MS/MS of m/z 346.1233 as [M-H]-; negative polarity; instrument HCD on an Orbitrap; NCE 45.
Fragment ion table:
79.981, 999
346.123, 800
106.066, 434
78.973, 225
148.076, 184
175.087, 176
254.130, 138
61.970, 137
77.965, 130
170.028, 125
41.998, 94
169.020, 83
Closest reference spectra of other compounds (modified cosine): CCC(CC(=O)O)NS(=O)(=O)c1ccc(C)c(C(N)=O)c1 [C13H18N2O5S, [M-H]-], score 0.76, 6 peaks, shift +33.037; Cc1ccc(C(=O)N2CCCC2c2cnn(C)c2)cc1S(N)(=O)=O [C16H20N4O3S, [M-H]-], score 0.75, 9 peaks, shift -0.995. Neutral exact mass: 347.1304. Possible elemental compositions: C17H21N3O3S (+0.6 ppm), C10H21N9OS2 (-1.4 ppm), C17H19ClFN5 (-2.1 ppm), C12H28Cl2N3O2P (+2.8 ppm); 37 CHNOPSFCl formulas within 5 ppm. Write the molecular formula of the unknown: C17H21N3O3S. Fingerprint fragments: 41.998 = cyanate. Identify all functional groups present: amide, sulfonamide, benzene ring, pyrrolidine. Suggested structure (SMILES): C(=O)(c1cccc(S(N)(=O)=O)c1C)N1CCCC1c1cccn1C.
